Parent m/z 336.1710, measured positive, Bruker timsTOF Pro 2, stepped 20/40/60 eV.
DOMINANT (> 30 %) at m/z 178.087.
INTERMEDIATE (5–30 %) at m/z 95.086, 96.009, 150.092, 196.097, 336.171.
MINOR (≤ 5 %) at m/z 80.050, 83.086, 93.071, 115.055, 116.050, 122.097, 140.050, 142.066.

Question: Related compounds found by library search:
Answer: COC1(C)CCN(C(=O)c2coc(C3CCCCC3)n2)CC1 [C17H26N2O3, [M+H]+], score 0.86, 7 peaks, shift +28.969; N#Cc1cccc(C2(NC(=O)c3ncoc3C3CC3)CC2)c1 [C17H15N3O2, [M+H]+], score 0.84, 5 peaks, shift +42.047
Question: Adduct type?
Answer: [M+H]+
Question: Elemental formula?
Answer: C20H21N3O2
Question: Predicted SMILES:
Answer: N#Cc1cccc(C2(NC(=O)c3coc(C4CCCCC4)n3)CC2)c1
